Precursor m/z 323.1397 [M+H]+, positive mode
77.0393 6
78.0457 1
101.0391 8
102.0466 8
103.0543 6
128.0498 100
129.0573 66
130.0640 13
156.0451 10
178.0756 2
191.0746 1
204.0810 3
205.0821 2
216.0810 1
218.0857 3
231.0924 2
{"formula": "C19H18N2O3", "name": "N-[4-ethoxy-3-(hydroxymethyl)phenyl]isoquinoline-4-carboxamide", "smiles": "CCOc1ccc(NC(=O)c2cncc3ccccc23)cc1CO", "instrument": "Bruker timsTOF Pro 2", "collision_energy": "60 eV", "ccs": "175.8"}
